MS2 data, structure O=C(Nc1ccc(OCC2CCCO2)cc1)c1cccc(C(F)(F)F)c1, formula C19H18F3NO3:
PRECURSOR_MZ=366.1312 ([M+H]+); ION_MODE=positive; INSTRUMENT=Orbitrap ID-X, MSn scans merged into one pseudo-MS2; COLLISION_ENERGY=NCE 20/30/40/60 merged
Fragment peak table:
mz	43.0178	55.0541	57.0333	57.0697	65.0384	67.0540	85.0645	99.0261	126.0369	145.0258	173.0207	282.0738	320.0892	348.1200	366.1311
Height	26	4	4	24	3	41	100	3	12	17	57	40	3	4	58
assignment	C2H3O+	C4H7+	C3H5O+	C4H9+	C5H5+	C5H7+	C5H9O+	-	-	C7H4F3+	C8H4F3O+	C14H11F3NO2+	C17H13F3NO2+	C19H17F3NO2+	C19H19F3NO3+
